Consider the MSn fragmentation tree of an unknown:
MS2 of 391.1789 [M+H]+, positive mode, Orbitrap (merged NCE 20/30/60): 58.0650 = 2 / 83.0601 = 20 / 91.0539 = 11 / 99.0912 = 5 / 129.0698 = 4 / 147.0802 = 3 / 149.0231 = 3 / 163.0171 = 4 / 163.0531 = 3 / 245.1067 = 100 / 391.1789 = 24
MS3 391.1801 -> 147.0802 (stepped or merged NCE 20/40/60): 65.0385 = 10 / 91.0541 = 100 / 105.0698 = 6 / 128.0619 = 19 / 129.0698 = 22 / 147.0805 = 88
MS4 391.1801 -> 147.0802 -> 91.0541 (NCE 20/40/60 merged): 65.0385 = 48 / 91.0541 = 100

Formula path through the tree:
C19H27N4O3S+ -(C9H16N4O2S)-> C10H11O+ -(C3H4O)-> C7H7+
1. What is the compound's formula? C19H26N4O3S
2. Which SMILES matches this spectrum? Cn1cnc(S(=O)(=O)N2CCCN(C(=O)CCCc3ccccc3)CC2)c1
